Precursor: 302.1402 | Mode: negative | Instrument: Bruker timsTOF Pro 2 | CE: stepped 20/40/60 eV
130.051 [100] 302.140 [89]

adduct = [M-H]-
formula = C17H21NO4
precursor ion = C17H20NO4-
smiles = O=C(O)C1CN(C(=O)CC2CCCc3ccccc32)CCO1
